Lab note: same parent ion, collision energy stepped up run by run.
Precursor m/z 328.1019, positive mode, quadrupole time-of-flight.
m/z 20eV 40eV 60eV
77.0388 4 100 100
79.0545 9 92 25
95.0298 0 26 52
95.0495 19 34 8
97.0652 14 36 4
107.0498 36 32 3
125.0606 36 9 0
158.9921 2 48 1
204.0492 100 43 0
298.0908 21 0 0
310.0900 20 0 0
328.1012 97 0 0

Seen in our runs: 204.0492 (C8H11FNO2S+) tops the low-energy scan, 77.0388 (C6H5+) tops the high-energy scan.
- Adduct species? [M+H]+
- Top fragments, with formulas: 310.0900 C15H17FNO3S+; 298.0908 C14H17FNO3S+; 204.0492 C8H11FNO2S+; 158.9921 C6H4FO2S+; 97.0652 C6H9O+; 95.0495 C6H7O+; 95.0298 C6H4F+; 79.0545 C6H7+
- Molecular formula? C15H18FNO4S
- State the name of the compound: N-[2-(4-fluorobenzenesulfonyl)ethyl]-5-oxaspiro[2.4]heptane-1-carboxamide
- Annotation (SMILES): O=C(NCCS(=O)(=O)c1ccc(F)cc1)C1CC12CCOC2
